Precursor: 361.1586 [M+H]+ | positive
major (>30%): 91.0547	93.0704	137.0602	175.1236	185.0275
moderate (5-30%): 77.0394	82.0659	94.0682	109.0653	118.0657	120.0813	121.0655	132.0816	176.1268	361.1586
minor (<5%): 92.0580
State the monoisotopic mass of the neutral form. 360.1508. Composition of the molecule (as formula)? C19H24N2O3S. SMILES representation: COc1ccc(C)cc1S(=O)(=O)N1CCC(Cc2cccnc2)CC1. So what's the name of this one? 3-{[1-(2-methoxy-5-methylbenzenesulfonyl)piperidin-4-yl]methyl}pyridine. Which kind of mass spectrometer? Bruker timsTOF Pro 2. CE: 40 eV. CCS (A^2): 181.5.
